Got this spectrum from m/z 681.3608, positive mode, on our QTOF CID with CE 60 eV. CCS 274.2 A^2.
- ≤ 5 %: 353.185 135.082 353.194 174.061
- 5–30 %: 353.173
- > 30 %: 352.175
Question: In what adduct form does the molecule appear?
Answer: [2M+Na]+
Question: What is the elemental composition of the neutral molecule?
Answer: C17H23N5O2
Question: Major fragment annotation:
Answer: 352.175 C17H23N5NaO2+
Question: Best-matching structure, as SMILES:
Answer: CC(C)CC1C(=O)NCCN1C(=O)c1cc(-c2ccn(C)c2)[nH]n1
